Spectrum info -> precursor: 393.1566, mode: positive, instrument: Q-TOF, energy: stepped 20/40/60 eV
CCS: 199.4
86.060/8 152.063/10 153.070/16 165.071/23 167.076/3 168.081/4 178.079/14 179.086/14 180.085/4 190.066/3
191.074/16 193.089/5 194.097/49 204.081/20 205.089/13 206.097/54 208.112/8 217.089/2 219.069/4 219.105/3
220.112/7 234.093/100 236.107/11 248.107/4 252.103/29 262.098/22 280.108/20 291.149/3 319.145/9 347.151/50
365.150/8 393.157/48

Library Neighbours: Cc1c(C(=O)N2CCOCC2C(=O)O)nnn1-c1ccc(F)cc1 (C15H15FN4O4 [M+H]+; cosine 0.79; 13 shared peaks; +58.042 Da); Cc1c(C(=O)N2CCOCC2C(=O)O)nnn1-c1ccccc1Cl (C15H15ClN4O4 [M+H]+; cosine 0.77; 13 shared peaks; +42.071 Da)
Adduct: [M+H]+
Neutral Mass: 392.1485
Candidate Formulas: C21H20N4O4 (+2.2 ppm), C13H25ClN8O2S (-4.2 ppm), C13H27F2N2O7P (-7.8 ppm), C15H24F4O7 (+8.9 ppm), C17H30ClN2O2PS (+10.0 ppm); 139 CHNOPSFCl formulas within 10 ppm
Formula: C21H20N4O4
Groups: carboxylic acid; amide; benzene ring; morpholine
Smiles: Cc1c(C(=O)N2CCOCC2C(=O)O)nnn1-c1ccc(-c2ccccc2)cc1
